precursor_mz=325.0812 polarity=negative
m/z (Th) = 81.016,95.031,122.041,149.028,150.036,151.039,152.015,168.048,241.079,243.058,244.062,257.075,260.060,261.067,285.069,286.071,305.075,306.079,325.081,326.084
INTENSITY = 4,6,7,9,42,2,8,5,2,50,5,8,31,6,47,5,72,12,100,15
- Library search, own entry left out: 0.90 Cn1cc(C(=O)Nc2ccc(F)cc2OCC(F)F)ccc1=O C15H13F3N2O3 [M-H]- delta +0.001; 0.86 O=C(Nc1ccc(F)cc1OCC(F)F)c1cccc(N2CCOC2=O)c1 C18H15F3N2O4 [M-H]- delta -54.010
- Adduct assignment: [M-H]-
- Which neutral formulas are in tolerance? C15H13F3N2O3 (+2.0 ppm), C13H18F3O4P (-3.1 ppm), C12H20ClFN2O3S (+5.4 ppm), C10H19F5N2S2 (-7.7 ppm), C13H13ClF2N6 (+8.1 ppm); 80 CHNOPSFCl formulas within 10 ppm
- Deduce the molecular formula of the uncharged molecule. C15H13F3N2O3
- Assigned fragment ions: 305.075 C15H11F2N2O3-, 285.069 C15H10FN2O3-, 260.060 C13H9FN2O3-, 243.058 C13H8FN2O2-, 150.036 C8H5FNO-
- From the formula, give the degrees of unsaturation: 9
- Molecular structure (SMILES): Cn1ccc(C(=O)Nc2ccc(F)cc2OCC(F)F)cc1=O
- Which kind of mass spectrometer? Bruker timsTOF Pro 2
- Collision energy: 20 eV
- CCS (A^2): 170.4
